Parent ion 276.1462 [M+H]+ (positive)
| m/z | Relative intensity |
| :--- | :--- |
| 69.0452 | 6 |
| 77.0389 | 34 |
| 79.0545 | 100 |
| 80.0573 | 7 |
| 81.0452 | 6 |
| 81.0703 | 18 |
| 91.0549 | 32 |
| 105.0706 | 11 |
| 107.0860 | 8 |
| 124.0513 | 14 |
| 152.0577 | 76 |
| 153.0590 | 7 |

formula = C13H17N5O2
fragments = 152.0577 C5H6N5O+; 79.0545 C6H7+; 77.0389 C6H5+
groups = pyrimidine
name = 3-methyl-6-({5-oxaspiro[3.4]octan-6-yl}methyl)-3H,6H,7H-[1,2,3]triazolo[4,5-d]pyrimidin-7-one
smiles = Cn1nnc2c(=O)n(CC3CCC4(CCC4)O3)cnc21
instrument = Bruker timsTOF Pro 2
collision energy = 40 eV
ccs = 165.0
